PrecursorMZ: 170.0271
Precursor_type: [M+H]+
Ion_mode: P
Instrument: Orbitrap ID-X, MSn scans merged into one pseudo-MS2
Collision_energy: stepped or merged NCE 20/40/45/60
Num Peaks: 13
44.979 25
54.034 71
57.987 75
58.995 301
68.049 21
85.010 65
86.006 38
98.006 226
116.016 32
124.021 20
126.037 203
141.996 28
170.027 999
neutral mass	169.0197
candidate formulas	C7H7NO2S (+0.4 ppm), C5HF2N5 (-1.1 ppm)
formula	C7H7NO2S
fragments	126.037 C6H8NS+, 116.016 C4H6NOS+, 98.006 C4H4NS+, 86.006 C3H4NS+
smiles	O=C(O)c1cnc(C2CC2)s1
name	2-cyclopropyl-1,3-thiazole-5-carboxylic acid
